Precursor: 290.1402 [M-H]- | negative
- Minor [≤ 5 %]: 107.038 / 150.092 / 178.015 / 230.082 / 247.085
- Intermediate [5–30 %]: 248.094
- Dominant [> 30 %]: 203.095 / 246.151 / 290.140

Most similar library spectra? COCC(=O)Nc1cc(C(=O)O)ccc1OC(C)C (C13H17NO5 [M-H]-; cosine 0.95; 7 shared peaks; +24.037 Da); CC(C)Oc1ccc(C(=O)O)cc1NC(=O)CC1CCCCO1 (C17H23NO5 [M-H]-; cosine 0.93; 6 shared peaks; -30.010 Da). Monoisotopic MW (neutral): 291.1471. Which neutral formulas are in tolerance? C9H21N7O2S (-0.9 ppm), C16H21NO4 (+1.4 ppm), C11H21F4NO3 (+5.9 ppm); 17 CHNOPSFCl formulas within 10 ppm. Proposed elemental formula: C16H21NO4. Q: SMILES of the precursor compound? CC(C)Oc1ccc(C(=O)O)cc1NC(=O)C(C)C1CC1. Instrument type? Bruker timsTOF Pro 2. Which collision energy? 20 eV. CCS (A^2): 176.8.
